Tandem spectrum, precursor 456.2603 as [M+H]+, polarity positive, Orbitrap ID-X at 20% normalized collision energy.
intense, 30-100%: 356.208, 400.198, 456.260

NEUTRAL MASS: 455.2533
FORMULA: C24H33N5O4
FRAGMENTS: 400.198 C20H26N5O4+, 356.208 C19H26N5O2+
NEUTRAL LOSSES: C4H8 (butene) to 400.198, C5H8O2 (a Boc group, as isobutene + CO2) to 356.208
SMILES: c1(C)cc(N2CCN(C3CC(C(=O)O)N(C(=O)OC(C)(C)C)C3)CC2)n(-c2ccccc2)n1
